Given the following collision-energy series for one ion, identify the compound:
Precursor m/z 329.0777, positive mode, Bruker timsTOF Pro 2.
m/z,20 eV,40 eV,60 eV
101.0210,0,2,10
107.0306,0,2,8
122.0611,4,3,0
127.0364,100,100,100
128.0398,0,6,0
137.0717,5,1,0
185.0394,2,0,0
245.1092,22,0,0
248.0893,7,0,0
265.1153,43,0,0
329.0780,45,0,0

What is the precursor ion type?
[M+H]+
Predicted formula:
C14H14F2N2O3S
Structure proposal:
c1cc(CNS(=O)(=O)Cc2ccc(F)cc2F)nc(OC)c1
